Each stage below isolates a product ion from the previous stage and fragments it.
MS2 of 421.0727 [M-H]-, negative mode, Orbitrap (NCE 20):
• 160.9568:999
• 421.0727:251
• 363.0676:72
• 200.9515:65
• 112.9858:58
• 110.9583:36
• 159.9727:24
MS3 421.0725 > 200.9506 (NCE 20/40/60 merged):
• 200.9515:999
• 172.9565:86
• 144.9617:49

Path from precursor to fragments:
C20H19Cl2N2O4- -(C12H16N2O2)-> C8H3Cl2O2-
{"formula": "C20H20Cl2N2O4", "smiles": "CN1C(=O)C(C)(C)COc2cc(NC(=O)COc3ccc(Cl)cc3Cl)ccc21"}
